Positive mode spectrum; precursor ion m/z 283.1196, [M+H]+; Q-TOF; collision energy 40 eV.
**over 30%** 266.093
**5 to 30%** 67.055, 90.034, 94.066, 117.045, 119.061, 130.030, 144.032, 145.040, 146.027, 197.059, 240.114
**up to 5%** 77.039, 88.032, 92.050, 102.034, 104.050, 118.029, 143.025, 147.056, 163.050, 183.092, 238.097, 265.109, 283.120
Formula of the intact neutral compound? C15H14N4O2
Top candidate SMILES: c1cc(C(N)=O)ccc1-c1noc(C2(C#N)CCCC2)n1
